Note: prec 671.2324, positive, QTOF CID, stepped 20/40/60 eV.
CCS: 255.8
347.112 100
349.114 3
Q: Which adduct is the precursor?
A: [2M+Na]+
Q: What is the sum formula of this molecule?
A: C17H16N4O3
Q: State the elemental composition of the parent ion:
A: C34H32N8NaO6+
Q: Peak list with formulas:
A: 347.112 C17H16N4NaO3+
